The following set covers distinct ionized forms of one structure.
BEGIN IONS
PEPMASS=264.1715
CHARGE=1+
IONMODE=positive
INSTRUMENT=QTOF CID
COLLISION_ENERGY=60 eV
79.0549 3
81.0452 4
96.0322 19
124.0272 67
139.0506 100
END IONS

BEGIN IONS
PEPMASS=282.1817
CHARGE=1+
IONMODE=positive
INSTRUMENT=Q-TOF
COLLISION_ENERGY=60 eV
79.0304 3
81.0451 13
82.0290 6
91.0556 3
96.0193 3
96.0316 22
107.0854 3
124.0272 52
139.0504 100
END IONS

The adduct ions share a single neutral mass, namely 281.1748 from 264.1715 as [M+H-H2O]+, 281.1744 from 282.1817 as [M+H]+.
Determine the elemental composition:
C14H23N3O3
Annotate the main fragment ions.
from the [M+H]+ precursor, 139.0504 C6H7N2O2+; 124.0272 C5H4N2O2+; 96.0316 C4H4N2O+; 82.0290 C4H4NO+; 81.0451 C4H5N2+
Structural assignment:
COc1cc(C(=O)NCC2(O)CCCC2(C)C)nn1C
